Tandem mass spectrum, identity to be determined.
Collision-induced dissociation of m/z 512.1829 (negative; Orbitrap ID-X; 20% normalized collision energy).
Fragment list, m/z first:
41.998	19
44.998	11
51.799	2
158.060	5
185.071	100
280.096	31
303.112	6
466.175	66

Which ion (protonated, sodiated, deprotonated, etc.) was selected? [M+HCOO]-
Calculate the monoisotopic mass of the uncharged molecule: 467.1845
MS2 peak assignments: 44.998 CHO2-, 41.998 CNO-
Annotate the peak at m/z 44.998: CHO2-
Which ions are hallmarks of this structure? 41.998 = cyanate
Assigned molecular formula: C28H25N3O4
Which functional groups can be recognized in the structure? amide; lactam; benzene ring; indole
Which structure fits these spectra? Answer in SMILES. CN1C(=O)c2ccccc2C(C(=O)NCCc2c[nH]c3ccccc23)C1c1ccc2c(c1)OCO2
